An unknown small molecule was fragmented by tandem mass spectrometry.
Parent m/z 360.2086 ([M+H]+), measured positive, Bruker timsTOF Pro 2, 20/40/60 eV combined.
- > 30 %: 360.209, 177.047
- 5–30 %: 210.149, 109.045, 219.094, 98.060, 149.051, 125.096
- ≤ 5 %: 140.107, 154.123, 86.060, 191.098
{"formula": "C20H26FN3O2", "groups": "alcohol, tertiary amine, benzene ring, piperidine, aryl fluoride", "smiles": "Cc1ccc(-c2noc(CCCN3CCC(C4(O)CC4)CC3)n2)cc1F"}
